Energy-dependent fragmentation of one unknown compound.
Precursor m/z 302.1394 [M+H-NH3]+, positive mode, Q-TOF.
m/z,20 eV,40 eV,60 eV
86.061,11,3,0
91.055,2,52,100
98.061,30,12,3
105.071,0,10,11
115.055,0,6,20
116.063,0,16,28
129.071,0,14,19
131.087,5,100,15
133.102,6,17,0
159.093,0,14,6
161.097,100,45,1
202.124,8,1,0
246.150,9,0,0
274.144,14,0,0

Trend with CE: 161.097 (C11H13O+) dominant early, 91.055 (C7H7+) dominant late.
Question: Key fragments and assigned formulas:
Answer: 274.144 C16H20NO3+, 161.097 C11H13O+, 133.102 C10H13+, 131.087 C10H11+, 129.071 C10H9+, 116.063 C9H8+, 115.055 C9H7+, 105.071 C8H9+
Question: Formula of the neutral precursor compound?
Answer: C17H22N2O4
Question: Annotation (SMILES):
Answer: NC(=O)C1(NC(=O)COc2ccc3c(c2)CCCC3)CC(O)C1
